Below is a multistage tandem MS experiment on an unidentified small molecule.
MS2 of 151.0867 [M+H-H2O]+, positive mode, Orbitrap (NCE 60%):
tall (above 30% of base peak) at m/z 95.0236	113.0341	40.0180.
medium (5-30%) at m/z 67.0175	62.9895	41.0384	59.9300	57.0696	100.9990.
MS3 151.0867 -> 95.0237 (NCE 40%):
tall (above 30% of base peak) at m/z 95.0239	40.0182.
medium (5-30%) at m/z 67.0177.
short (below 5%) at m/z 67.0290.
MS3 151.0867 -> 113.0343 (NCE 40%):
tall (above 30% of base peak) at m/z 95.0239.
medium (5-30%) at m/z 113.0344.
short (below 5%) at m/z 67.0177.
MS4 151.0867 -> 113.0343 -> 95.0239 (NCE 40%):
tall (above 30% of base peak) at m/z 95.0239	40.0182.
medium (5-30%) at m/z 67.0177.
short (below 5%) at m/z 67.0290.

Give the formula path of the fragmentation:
C8H11N2O+ -(C4H8)-> C4H3N2O+
Based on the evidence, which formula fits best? C8H12N2O2. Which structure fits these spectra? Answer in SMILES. O=C(O)c1ccn(C(C)CC)n1.
